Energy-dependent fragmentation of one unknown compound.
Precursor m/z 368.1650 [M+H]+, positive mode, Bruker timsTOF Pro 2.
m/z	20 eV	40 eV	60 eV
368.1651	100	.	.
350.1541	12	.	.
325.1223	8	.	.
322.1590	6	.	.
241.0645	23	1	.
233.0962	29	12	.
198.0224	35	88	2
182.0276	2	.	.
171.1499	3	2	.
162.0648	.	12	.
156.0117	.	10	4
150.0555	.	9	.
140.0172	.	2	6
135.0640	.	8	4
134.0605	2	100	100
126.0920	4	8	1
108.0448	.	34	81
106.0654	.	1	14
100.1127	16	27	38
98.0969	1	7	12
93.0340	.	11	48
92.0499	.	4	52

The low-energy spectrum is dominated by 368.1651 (C17H26N3O4S+), the high-energy spectrum by 134.0605 (C8H8NO+).
{"formula": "C17H25N3O4S", "smiles": "O=C(C(C)NS(=O)(=O)c1ccc(NC(C)=O)cc1)N1CCCCCC1"}
